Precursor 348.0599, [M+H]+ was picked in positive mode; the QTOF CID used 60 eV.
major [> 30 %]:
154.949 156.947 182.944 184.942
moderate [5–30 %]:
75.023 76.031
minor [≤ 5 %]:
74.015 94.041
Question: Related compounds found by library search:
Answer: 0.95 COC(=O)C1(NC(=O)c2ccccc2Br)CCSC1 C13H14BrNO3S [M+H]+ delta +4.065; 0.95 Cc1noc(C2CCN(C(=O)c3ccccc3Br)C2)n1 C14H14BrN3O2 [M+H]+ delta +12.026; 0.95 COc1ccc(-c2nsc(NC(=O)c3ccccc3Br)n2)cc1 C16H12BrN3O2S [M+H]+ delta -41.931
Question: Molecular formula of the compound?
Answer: C17H18BrNO2
Question: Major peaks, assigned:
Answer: 182.944 C7H4BrO+, 154.949 C6H4Br+, 76.031 C6H4+, 75.023 C6H3+
Question: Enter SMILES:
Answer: CC(C)(C)c1ccc(O)c(NC(=O)c2ccccc2Br)c1
